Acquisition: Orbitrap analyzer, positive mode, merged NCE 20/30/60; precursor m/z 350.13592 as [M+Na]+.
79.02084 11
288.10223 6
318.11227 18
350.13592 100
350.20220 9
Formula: C19H21NO4
Smiles: COc1cccc(C(=O)NCC2Cc3ccccc3CO2)c1OC
